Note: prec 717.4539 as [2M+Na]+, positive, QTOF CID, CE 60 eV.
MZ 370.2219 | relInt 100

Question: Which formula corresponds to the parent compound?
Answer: C18H29N5O2
Question: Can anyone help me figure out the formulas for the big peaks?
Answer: 370.2219 C18H29N5NaO2+
